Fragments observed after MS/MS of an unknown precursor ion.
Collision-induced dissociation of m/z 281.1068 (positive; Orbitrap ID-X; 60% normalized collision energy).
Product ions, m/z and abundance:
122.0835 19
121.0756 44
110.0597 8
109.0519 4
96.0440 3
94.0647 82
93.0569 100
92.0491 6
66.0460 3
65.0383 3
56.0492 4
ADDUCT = [M+H]+
NEUTRAL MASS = 280.0994
PRECURSOR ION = C12H17N4O2S+
FRAGMENTS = 121.0756 C7H9N2+; 94.0647 C6H8N+; 93.0569 C6H7N+
FORMULA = C12H16N4O2S
RDBE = 7
GROUPS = aniline nitrogen; sulfonamide; pyridine; pyrazole
NAME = 1-ethyl-N-methyl-N-(6-methylpyridin-2-yl)-1H-pyrazole-4-sulfonamide
SMILES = CCn1cc(S(=O)(=O)N(C)c2cccc(C)n2)cn1
